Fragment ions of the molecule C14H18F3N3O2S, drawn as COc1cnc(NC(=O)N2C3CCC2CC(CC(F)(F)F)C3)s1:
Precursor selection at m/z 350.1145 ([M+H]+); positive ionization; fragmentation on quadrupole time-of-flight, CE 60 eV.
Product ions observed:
MZ 77.039, h 33
MZ 85.045, h 31
MZ 91.055, h 38
MZ 93.070, h 79
MZ 109.045, h 56
MZ 113.076, h 33
MZ 113.989, h 70
MZ 129.051, h 45
MZ 141.984, h 81
MZ 149.058, h 56
MZ 157.007, h 56
MZ 177.089, h 100
Ion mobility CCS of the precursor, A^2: 177.5
